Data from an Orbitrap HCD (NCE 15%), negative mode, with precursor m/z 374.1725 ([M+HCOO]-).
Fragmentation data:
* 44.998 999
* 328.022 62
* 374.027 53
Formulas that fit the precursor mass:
C18H23N3O3 (+1.1 ppm), C13H26F3N3OS (-1.7 ppm), C16H25F2N3S (+1.7 ppm), C15H27ClF3NO (+2.9 ppm); 17 CHNOPSFCl formulas within 5 ppm
Formula:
C18H23N3O3
Degrees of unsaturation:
9
Substructure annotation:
amide; alcohol; pyridine; piperidine
Structure, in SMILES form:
C(C(=O)N1CCC(O)(Cc2ccncc2)CC1)c1c(C)noc1C
